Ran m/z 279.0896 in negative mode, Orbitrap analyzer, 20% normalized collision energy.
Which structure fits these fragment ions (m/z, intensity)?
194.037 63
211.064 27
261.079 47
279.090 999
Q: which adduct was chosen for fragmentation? [M-H]-. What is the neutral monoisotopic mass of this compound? 280.0979. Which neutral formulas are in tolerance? C9H18Cl2N6 (-0.4 ppm), C14H17ClN2O2 (-3.5 ppm), C11H20O6S (-4.2 ppm); 16 CHNOPSFCl formulas within 5 ppm. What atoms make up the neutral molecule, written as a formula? C14H17ClN2O2. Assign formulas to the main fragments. 261.079 C14H14ClN2O-; 194.037 C10H9ClNO-. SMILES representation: CC(C)NC(=O)c1ccc(Cl)cc1NC(=O)C1CC1. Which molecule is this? 4-chloro-2-cyclopropaneamido-N-(propan-2-yl)benzamide.
